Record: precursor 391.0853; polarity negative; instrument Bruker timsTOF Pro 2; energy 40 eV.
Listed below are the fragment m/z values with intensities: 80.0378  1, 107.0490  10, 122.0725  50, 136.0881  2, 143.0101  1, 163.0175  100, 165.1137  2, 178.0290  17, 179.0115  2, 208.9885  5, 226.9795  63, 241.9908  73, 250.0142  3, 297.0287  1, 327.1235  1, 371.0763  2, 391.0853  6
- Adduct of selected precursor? [M-H]-
- Exact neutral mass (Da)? 392.0930
- Which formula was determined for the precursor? C15H15F4N4O2S-
- Note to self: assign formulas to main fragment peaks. 241.9908 C7H4F4NO2S-; 226.9795 C7H3F4O2S-; 163.0175 C7H3F4-
- Write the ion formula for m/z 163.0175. C7H3F4-
- Interpret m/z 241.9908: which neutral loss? C8H11N3
- Neutral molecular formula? C15H16F4N4O2S
- Index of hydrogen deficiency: 8
- Which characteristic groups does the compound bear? tertiary amine, sulfonamide, benzene ring, piperazine, imidazole, trifluoromethyl, aryl fluoride
- Which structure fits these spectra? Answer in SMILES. CN1CCN(S(=O)(=O)c2ccc(F)c(C(F)(F)F)c2)CC1c1ncc[nH]1
- Molecule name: 4-[4-fluoro-3-(trifluoromethyl)benzenesulfonyl]-2-(1H-imidazol-2-yl)-1-methylpiperazine
